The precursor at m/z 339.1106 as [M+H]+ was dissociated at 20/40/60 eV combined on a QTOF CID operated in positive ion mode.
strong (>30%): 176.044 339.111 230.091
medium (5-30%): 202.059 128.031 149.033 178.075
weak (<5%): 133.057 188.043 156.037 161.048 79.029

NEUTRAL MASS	338.1024
CANDIDATE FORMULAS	C15H19FN4S2 (-0.6 ppm), C12H17F3N4O2S (+2.6 ppm), C10H20ClN6O3P (+3.0 ppm), C10H11FN10O3 (+9.9 ppm); 85 CHNOPSFCl formulas within 10 ppm
FORMULA	C12H17F3N4O2S
PRECURSOR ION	C12H18F3N4O2S+
SMILES	CCS(=O)(=O)NC1CCN(c2ccc(C(F)(F)F)nn2)CC1
